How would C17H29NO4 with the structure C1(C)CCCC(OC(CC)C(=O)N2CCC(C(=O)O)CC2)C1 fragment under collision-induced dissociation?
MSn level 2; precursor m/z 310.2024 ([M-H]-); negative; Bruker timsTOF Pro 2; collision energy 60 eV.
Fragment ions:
95.050 <8> [C6H7O-] 109.066 <16> [C7H9O-] 110.076 <6> 111.081 <100> [C7H11O-] 168.102 <4> [C9H14NO2-]
Collision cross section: 195.9
